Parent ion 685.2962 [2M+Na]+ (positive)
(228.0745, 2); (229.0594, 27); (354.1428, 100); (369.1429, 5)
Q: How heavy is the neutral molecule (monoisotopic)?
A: 331.1532
Q: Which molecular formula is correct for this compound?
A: C17H21N3O4
Q: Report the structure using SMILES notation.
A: Cn1c(=O)n(CC(=O)NC2(C(=O)O)CCCCC2)c2ccccc21
Q: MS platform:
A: Bruker timsTOF Pro 2
Q: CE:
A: 40 eV
Q: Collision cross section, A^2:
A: 250.5
